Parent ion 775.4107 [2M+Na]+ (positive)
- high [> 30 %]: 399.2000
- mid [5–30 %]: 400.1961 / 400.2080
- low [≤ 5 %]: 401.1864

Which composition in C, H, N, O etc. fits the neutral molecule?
C19H28N4O4
Give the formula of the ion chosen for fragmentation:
C38H56N8NaO8+
MS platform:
Bruker timsTOF Pro 2
Collision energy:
20/40/60 eV combined
CCS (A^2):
281.1
